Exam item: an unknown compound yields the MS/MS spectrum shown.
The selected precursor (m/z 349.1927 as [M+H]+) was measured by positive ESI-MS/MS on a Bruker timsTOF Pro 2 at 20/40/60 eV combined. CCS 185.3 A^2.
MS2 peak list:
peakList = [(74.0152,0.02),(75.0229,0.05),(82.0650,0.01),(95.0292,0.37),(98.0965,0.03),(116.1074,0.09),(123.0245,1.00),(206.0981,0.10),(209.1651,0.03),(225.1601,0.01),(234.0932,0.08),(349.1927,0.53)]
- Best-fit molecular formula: C19H25FN2O3
- SMILES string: CC1CN(C(=O)C2CCN(C(=O)c3ccc(F)cc3)CC2)CC(C)O1
